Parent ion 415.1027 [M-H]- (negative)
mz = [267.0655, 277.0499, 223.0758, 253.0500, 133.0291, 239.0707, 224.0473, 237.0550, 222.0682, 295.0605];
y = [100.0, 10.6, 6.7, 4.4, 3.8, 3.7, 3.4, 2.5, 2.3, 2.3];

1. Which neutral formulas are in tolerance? C21H20O9 (-1.8 ppm), C11H24ClF3N4O5S (-2.0 ppm), C9H18ClF5N8O3 (-2.6 ppm), C15H24ClF3N4S2 (+4.0 ppm); 118 CHNOPSFCl formulas within 5 ppm
2. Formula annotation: C21H20O9
3. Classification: Phenylpropanoids and polyketides > Isoflavonoids > Isoflavonoid C-glycosides
4. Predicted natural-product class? Shikimates and Phenylpropanoids > Isoflavonoids > Isoflavones
5. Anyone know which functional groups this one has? phenol, alcohol, benzene ring
6. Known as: Puerarin
7. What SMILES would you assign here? O=c1c(-c2ccc(O)cc2)coc2c(C3OC(CO)C(O)C(O)C3O)c(O)ccc12
8. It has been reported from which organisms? Pueraria montana, Pueraria tuberosa, among others
9. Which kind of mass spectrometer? Orbitrap ID-X
10. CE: 60% (normalized)
